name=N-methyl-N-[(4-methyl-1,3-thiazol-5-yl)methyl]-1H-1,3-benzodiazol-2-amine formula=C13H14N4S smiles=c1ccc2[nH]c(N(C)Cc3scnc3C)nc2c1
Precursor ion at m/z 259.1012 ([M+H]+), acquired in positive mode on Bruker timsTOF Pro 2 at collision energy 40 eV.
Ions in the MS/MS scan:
{"mzs": [85.0116, 112.0223, 118.0530, 119.0609, 133.0654, 146.0721, 148.0877, 160.0876], "intensities": [22, 100, 8, 12, 14, 14, 24, 10]}
